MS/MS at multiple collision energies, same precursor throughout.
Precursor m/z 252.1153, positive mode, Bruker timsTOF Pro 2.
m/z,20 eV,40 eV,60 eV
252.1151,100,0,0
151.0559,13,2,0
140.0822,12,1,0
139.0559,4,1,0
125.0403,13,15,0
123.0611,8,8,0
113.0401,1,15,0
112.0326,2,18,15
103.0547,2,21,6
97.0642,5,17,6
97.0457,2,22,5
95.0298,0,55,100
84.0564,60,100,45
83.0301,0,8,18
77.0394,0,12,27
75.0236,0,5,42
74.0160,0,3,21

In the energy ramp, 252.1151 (C12H15FN3O2+) starts as the base peak and 95.0298 (C6H4F+) ends as it.
Question: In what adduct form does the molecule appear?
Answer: [M+H]+
Question: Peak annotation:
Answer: 151.0559 C9H8FO+; 140.0822 C6H10N3O+; 125.0403 C7H6FO+; 113.0401 C6H6FO+; 103.0547 C8H7+; 97.0457 C6H6F+; 95.0298 C6H4F+; 84.0564 C3H6N3+
Question: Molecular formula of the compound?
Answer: C12H14FN3O2
Question: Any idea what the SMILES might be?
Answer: c1(C)cn(CC(O)COc2ccc(F)cc2)nn1
Question: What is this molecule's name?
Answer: 1-(4-fluorophenoxy)-3-(4-methyl-1H-1,2,3-triazol-1-yl)propan-2-ol
